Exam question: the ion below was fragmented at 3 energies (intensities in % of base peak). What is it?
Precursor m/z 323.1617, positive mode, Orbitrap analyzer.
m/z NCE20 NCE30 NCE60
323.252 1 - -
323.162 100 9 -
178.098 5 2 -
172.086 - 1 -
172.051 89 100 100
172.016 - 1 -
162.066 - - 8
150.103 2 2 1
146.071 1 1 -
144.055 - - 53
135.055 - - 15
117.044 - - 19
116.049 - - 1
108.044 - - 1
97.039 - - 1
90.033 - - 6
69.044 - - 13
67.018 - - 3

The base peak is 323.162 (C17H19N6O+) when the collision energy is low and 172.051 (C9H6N3O+) when it is high.
What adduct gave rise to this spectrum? [M+H]+. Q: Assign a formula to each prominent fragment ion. 172.051 C9H6N3O+, 144.055 C8H6N3+, 135.055 C7H7N2O+, 117.044 C7H5N2+, 69.044 C3H5N2+. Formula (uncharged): C17H18N6O. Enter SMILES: O=C(c1ccc(-n2cccn2)nc1)N1CCCC(c2ccn[nH]2)C1.
